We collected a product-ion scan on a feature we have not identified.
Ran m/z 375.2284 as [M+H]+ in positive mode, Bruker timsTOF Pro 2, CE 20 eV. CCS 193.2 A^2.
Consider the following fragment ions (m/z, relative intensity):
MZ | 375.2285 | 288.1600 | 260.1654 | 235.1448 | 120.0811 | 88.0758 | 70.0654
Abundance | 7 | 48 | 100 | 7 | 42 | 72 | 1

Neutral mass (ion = [M+H]+): 375.2284 - 1.0073 = 374.2211 Da.
Taking C21H30N2O4 from the 42 candidates at 10 ppm (+1.5 ppm error, RDBE 8).
What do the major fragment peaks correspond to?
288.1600 C17H22NO3+, loss of morpholine (C4H9NO)
260.1654 C16H22NO2+, loss of C5H9NO2
235.1448 C13H19N2O2+, loss of C8H12O2
120.0811 C8H10N+, loss of C13H21NO4; phenylalanine immonium
88.0758 C4H10NO+, loss of C17H21NO3
Solution: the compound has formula C21H30N2O4 and SMILES O=C(NC(Cc1ccccc1)C(=O)N1CCOCC1)C(O)C1CCCCC1.
